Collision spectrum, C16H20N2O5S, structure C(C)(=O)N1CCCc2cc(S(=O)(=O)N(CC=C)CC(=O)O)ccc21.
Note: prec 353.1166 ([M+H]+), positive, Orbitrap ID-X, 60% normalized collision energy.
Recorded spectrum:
strong (>30%): 174.091 148.075 132.081
medium (5-30%): 117.057 105.070 70.065 146.060 150.091 131.073 106.073 79.054
weak (<5%): 104.049 120.081 103.054 115.054 43.018 68.049 175.087
